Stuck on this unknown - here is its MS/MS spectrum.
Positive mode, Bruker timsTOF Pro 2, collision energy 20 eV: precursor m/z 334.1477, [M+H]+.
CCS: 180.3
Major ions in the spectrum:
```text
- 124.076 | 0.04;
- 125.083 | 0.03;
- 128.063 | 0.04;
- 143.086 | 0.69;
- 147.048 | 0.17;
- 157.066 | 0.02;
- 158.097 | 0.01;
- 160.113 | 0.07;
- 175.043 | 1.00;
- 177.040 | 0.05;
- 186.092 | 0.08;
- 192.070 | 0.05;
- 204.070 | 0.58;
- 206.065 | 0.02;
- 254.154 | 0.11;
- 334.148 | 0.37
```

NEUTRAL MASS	333.1399
PRECURSOR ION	C18H24NO3S+
FRAGMENTS	204.070 C8H14NO3S+, 175.043 C7H11O3S+, 143.086 C11H11+
FORMULA	C18H23NO3S
RDBE	8
GROUPS	amide; sulfone; benzene ring
SMILES	CS(=O)(=O)CC1(CC(=O)N2CC=C(c3ccccc3)CC2)CC1
